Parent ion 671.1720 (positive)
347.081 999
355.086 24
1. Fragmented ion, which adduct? [2M+Na]+
2. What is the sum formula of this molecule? C18H13FN2O3
3. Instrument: Bruker timsTOF Pro 2
4. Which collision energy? 40 eV
5. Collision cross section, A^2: 242.0
